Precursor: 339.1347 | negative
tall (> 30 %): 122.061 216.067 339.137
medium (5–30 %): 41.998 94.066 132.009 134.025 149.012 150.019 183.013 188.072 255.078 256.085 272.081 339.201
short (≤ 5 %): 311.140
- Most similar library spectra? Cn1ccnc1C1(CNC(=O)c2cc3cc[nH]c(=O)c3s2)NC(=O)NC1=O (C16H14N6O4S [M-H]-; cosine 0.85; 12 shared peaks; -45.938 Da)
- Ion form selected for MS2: [M-H]-
- Uncharged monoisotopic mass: 340.1423
- Which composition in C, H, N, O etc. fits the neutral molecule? C19H20N2O4
- Top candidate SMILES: c1(C(=O)Nc2ccc3c(c2)OC2(CCCC2)O3)cc(CC)[nH]c(=O)c1
- Instrument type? Orbitrap ID-X
- Collision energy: NCE 45
